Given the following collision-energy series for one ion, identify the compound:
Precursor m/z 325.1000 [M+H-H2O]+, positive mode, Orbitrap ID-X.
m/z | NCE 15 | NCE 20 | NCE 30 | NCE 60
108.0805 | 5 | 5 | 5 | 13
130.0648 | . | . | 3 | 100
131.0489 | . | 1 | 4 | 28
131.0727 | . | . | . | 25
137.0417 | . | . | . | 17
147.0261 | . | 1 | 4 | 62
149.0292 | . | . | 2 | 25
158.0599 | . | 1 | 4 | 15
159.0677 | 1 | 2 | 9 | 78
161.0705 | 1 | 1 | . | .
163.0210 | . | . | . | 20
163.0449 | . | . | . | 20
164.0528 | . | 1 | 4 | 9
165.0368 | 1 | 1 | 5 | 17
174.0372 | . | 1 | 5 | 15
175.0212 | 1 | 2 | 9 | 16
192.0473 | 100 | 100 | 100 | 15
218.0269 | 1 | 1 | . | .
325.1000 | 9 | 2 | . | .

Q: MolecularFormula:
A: C18H18N2O3S
Q: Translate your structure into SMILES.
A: Cc1ccccc1NC(=O)NCC(O)c1ccc(-c2ccco2)s1
